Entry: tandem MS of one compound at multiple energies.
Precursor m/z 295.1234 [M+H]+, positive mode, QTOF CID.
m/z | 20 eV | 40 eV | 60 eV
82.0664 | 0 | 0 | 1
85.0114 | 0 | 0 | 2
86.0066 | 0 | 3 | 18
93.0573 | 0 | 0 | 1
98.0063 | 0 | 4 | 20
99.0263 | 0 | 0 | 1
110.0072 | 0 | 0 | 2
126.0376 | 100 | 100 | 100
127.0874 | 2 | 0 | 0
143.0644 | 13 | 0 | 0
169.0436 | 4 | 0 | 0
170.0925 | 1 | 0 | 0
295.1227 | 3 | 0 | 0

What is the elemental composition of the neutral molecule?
C13H18N4O2S
Q: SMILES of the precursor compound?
CCc1onc(C)c1NC(=O)NC(C)(C)c1nccs1
